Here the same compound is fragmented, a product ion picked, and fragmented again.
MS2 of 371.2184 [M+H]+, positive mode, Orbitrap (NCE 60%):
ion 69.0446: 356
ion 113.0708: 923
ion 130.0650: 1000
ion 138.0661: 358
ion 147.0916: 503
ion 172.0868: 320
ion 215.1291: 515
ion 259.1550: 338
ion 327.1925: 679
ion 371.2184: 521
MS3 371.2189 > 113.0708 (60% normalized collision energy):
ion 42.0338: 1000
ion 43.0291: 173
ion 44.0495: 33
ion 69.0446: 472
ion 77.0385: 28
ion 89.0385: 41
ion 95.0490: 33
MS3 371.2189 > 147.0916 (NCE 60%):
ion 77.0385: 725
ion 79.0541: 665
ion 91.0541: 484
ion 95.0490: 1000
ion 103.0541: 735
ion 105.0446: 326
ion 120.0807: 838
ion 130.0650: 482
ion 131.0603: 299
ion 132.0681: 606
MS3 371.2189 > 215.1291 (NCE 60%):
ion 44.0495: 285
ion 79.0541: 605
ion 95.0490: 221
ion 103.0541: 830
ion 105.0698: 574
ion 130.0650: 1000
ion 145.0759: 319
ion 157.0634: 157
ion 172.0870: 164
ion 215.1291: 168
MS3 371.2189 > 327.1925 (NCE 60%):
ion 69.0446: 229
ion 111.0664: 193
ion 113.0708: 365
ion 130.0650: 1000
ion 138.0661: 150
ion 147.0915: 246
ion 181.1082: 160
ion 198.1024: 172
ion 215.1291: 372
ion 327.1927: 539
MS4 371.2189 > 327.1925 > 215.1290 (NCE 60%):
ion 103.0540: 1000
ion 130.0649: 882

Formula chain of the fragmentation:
C19H27N6O2+ -(C2H4O)-> C17H23N6O+
{"formula": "C19H26N6O2", "smiles": "Cc1ccc(C)c(Nc2nc(N3CCOCC3)nc(N3CCOCC3)n2)c1"}
